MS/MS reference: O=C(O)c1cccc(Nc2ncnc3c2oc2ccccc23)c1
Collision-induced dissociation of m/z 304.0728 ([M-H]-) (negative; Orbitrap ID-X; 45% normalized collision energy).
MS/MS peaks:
picco 141.0451: 3
picco 183.0429: 10
picco 184.0506: 100
picco 232.0873: 2
picco 260.0819: 68
picco 304.0716: 8
